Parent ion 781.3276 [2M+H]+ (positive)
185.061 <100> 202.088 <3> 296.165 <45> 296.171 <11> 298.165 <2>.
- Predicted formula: C20H26N2O4S
- Main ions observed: 296.165 C19H22NO2+; 185.061 C12H9O2+
- Putative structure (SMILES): O=S(C)(=O)NC1(CNC(=O)c2cc3ccccc3cc2OC)CCCCC1
- State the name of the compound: N-[(1-methanesulfonamidocyclohexyl)methyl]-3-methoxynaphthalene-2-carboxamide
- Which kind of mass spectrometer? Bruker timsTOF Pro 2
- Collision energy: 60 eV
- CCS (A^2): 264.5
